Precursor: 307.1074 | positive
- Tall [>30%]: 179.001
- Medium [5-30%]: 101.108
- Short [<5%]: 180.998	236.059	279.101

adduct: [M+H]+
formula: C13H15ClN6O
fragments: 101.108 C5H13N2+
smiles: n1nncn1-c1ccc(C(=O)N2CCCNCC2)c(Cl)c1
instrument: Bruker timsTOF Pro 2
collision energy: 20 eV
ccs: 198.7
